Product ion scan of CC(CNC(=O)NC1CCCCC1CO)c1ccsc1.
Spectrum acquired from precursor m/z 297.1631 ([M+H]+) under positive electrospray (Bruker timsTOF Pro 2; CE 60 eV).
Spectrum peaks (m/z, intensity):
strong (>30%): 97.0109 [C5H5S+] 95.0857 [C7H11+]
medium (5-30%): 125.0422 [C7H9S+] 93.0701 [C7H9+] 91.0543 [C7H7+]
weak (<5%): 85.0107 [C4H5S+] 79.0541 [C6H7+] 77.0389 [C6H5+] 67.0546 [C5H7+]
Collision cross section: 167.1
